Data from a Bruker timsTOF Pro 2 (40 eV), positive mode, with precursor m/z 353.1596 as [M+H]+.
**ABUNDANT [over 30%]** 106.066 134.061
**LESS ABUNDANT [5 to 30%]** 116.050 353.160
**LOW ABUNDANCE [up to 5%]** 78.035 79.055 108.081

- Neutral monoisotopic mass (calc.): 352.1511
- Precursor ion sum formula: C17H20F3N4O+
- Which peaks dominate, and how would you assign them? 134.061 C8H8NO+
- What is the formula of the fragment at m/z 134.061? C8H8NO+
- Single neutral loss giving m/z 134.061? C9H12F3N3
- Based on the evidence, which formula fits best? C17H19F3N4O
- rdbe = 9
- Present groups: amide, pyridine, piperidine, imidazole, trifluoromethyl
- Compound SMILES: CCc1cnccc1C(=O)N1CCCC(c2ncc(C(F)(F)F)[nH]2)C1
